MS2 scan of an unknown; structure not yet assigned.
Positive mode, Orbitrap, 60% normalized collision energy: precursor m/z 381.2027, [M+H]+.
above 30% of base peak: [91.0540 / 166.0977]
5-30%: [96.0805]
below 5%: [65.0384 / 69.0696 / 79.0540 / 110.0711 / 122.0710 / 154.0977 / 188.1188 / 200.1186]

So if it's [M+H]+, the molecule itself is 381.2027 - 1.0073 = 380.1954 Da.
formula_candidates=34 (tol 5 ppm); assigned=C20H24N6O2; error=-1.7 ppm; rdbe=12
Fragment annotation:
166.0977 C8H12N3O+, loss of C12H13N3O
91.0540 C7H7+, loss of C13H18N6O2; benzyl/tropylium
Fragment-to-structure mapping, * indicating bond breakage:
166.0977 *Cn1nc2n(c1=O)CCCCC2
91.0540 *Cc1ccccc1
Confirmed: C(C(=O)Nc1cc(C)nn1Cc1ccccc1)n1nc2n(c1=O)CCCCC2 (C20H24N6O2).
